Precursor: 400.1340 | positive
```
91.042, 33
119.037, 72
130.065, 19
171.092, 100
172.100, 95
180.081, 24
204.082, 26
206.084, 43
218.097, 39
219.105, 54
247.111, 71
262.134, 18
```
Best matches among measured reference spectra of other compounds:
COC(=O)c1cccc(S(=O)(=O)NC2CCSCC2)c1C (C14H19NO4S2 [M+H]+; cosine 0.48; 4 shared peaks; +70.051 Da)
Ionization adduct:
[M+H]+
What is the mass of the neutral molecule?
399.1253
Possible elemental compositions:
C23H20F3NS (-0.3 ppm), C13H25ClF3NO7 (-1.1 ppm), C11H20F6N5O2P (+2.1 ppm), C15H27FNO6PS (-3.4 ppm), C20H21N3O4S (+3.6 ppm); 73 CHNOPSFCl formulas within 5 ppm
Identify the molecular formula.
C20H21N3O4S
Top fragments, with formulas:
172.100 C11H12N2+, 171.092 C11H11N2+, 119.037 C7H5NO+, 91.042 C6H5N+
Neutral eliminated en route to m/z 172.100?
C9H10NO4S
Compound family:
Organoheterocyclic compounds > Azoles > Pyrazoles
Putative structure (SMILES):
CCOC(=O)c1cccc(NS(=O)(=O)c2cc(-c3cc(C)[nH]n3)ccc2C)c1
Any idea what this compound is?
ETHYL 3-[2-METHYL-5-(3-METHYL-1H-PYRAZOL-5-YL)BENZENESULFONAMIDO]BENZOATE
Which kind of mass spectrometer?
Orbitrap ID-X
Energy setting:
60% (normalized)
